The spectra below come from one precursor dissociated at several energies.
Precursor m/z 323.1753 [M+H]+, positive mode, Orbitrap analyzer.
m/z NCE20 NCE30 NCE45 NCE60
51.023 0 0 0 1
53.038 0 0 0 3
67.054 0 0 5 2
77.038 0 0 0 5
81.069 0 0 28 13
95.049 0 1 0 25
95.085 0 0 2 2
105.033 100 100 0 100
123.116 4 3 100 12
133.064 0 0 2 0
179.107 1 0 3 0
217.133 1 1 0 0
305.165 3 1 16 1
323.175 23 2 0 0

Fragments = 305.165 C20H21N2O+; 105.033 C7H5O+; 95.049 C6H7O+; 81.069 C6H9+
Formula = C20H22N2O2
Smiles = CC1CN(C(=O)c2ccccc2)C(C)CN1C(=O)c1ccccc1
